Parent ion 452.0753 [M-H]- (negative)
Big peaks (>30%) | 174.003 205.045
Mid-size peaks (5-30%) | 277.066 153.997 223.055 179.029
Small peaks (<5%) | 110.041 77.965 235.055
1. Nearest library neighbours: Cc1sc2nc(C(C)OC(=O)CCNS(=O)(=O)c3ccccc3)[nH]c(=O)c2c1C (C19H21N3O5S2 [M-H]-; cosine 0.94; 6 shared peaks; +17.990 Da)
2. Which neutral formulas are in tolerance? C19H20FN3O5S2 (-0.6 ppm), C14H12F5N7O5 (+1.3 ppm), C18H20Cl2F3N3O3 (-1.8 ppm); 320 CHNOPSFCl formulas within 10 ppm
3. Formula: C19H20FN3O5S2
4. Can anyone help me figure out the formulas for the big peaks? 205.045 C10H9N2OS-, 174.003 C6H5FNO2S-, 153.997 C6H4NO2S-
5. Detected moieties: ester, sulfonamide, benzene ring, thiophene, pyrimidine, aryl fluoride
6. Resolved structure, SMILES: Cc1sc2nc(C(C)OC(=O)CCNS(=O)(=O)c3ccccc3F)[nH]c(=O)c2c1C
7. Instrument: Bruker timsTOF Pro 2
8. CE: 40 eV
9. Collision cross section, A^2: 199.1
